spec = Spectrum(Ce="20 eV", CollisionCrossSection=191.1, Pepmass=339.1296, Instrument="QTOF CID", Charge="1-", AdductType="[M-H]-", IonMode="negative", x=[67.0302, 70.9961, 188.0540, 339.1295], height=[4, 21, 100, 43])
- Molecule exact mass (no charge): 340.1358
- Which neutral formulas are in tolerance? C17H25ClN2OS (-2.2 ppm), C18H20N4OS (+3.2 ppm), C17H22ClFN2O2 (+4.4 ppm), C15H18F2N4O3 (+6.4 ppm), C19H21N2O2P (+8.3 ppm); 60 CHNOPSFCl formulas within 10 ppm
- Composition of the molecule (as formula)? C18H20N4OS
- Main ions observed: 188.0540 C11H10NS-; 67.0302 C3H3N2-
- Double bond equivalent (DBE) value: 11
- SMILES: Cc1nc(Cc2ccccc2)sc1C(=O)NC(C)Cn1ccnc1
